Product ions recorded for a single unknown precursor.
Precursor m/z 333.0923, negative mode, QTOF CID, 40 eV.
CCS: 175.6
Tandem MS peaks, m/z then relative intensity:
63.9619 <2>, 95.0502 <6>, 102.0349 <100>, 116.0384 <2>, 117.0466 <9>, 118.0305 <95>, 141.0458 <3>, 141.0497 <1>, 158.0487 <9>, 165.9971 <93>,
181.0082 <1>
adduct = [M-H]-
precursor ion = C16H17N2O4S-
fragments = 165.9971 C7H4NO2S-, 118.0305 C7H4NO-, 102.0349 C7H4N-, 95.0502 C6H7O-
formula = C16H18N2O4S
groups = methoxy, nitrile, sulfonamide, benzene ring, furan
smiles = CCc1ccc(C(COC)NS(=O)(=O)c2ccc(C#N)cc2)o1
